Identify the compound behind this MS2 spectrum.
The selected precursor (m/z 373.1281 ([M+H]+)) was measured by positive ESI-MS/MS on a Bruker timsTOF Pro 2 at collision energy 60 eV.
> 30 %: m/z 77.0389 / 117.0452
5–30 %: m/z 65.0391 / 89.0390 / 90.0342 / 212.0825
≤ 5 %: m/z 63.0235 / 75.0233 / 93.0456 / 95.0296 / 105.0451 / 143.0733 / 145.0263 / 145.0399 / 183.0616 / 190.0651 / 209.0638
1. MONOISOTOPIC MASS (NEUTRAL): 372.1198
2. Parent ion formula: C19H16F3N4O+
3. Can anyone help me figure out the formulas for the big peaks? 212.0825 C12H10N3O+; 90.0342 C6H4N+; 77.0389 C6H5+
4. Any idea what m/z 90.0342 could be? C6H4N+
5. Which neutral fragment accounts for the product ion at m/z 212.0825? C7H6F3N
6. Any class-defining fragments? 77.0389 = phenyl
7. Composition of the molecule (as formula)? C19H15F3N4O
8. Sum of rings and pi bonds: 13
9. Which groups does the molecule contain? amide; benzene ring; trifluoromethyl
10. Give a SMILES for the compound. O=C(Nc1ccccc1C(F)(F)F)c1nc(C2CC2)n(-c2ccccc2)n1
